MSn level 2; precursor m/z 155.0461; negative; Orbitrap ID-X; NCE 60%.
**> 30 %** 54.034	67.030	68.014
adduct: [M-H]-
formula: C6H8N2O3
fragments: 67.030 C3H3N2-
smiles: Cn1cncc1C(O)C(=O)O
